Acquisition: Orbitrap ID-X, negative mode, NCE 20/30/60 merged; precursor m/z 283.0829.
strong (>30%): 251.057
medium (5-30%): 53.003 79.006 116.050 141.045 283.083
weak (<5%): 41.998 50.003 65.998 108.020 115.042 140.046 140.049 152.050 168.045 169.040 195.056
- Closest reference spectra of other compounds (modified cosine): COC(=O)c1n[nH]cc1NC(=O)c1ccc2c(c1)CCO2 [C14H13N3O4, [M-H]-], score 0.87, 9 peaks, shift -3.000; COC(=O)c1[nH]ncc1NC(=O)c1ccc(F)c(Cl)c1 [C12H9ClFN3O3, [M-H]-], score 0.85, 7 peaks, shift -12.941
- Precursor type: [M-H]-
- Formula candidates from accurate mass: C9H13ClN8O (+0.3 ppm), C9H12F4N4O2 (+1.9 ppm), C14H12N4O3 (-2.7 ppm); 15 CHNOPSFCl formulas within 5 ppm
- Give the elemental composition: C14H12N4O3
- Annotation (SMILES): COC(=O)c1[nH]ncc1NC(=O)c1ccc2cc[nH]c2c1
